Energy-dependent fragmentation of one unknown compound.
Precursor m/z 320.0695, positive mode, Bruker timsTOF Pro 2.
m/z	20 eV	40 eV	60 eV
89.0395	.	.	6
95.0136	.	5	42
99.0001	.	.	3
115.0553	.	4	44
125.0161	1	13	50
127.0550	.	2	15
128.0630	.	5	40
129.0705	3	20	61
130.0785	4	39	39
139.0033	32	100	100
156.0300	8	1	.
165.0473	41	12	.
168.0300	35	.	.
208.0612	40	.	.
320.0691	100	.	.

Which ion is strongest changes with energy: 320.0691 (C16H15ClNO4+) at the low end, 139.0033 (C6H3O4+) at the high end.
{"adduct": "[M+H]+", "formula": "C16H14ClNO4", "smiles": "O=C(O)c1ccc(C(=O)N2CCCC2c2ccccc2Cl)o1", "name": "5-[2-(2-chlorophenyl)pyrrolidine-1-carbonyl]furan-2-carboxylic acid"}
